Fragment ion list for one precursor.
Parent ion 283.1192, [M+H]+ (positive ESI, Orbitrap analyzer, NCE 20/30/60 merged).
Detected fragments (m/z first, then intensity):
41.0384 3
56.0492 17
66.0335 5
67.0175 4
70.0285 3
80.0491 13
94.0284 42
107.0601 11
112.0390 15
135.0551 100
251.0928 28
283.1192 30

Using [M+H]+, the arithmetic 283.1192 - 1.0073 gives 282.1119 Da for M.
Of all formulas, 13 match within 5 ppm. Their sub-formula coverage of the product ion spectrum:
C7H16ClFN8O -0.1 ppm, 37%
C15H14N4O2 +0.9 ppm, 100%
C12H15FN4O3 -3.2 ppm, 100%
C10H15ClN8 +3.9 ppm, 27%
C13H19N2O3P -5.0 ppm, 88%
Equal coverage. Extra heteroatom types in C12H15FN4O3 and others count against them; C15H14N4O2 stands (+0.9 ppm, RDBE 11).
Reading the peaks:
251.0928 C14H11N4O+, loss of methanol (CH4O)
135.0551 C7H7N2O+, loss of C8H8N2O
107.0601 C6H7N2+, loss of C9H8N2O2
The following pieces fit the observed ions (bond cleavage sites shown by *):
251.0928 *c1ccccc1-c1noc(-c2cnc(C)nc2C)n1
107.0601 *c1cnc(C)nc1C
Candidate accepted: COc1ccccc1-c1noc(-c2cnc(C)nc2C)n1, C15H14N4O2.
